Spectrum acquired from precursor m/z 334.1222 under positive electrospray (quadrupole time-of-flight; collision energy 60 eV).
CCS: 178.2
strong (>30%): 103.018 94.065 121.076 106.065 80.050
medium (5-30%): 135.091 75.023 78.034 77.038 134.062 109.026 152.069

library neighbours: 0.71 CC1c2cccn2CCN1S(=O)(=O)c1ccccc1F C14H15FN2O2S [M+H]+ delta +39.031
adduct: [M+H]+
formula: C16H19N3O3S
precursor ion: C16H20N3O3S+
rdbe: 9
smiles: CNC(=O)c1ccc(S(=O)(=O)N2CCn3cccc3C2C)cc1
name: N-methyl-4-({1-methyl-1H,2H,3H,4H-pyrrolo[1,2-a]pyrazin-2-yl}sulfonyl)benzamide
